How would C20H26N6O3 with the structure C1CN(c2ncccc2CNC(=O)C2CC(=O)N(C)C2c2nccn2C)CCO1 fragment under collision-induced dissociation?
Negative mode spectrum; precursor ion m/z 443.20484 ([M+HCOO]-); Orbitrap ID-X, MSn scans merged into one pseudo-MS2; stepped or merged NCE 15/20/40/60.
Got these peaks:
# weak [<5%]
123.05585 [C6H7N2O-]
# medium [5-30%]
41.99809 [CNO-] 44.99770 94.02933 [C5H4NO-] 96.00859 [C4H2NO2-] 98.02425 [C4H4NO2-] 164.08225 [C8H10N3O-] 204.07732 [C10H10N3O2-] 221.10394 [C10H13N4O2-] 274.11957 [C14H16N3O3-] 328.14136
# strong [>30%]
397.19931 [C20H25N6O3-]
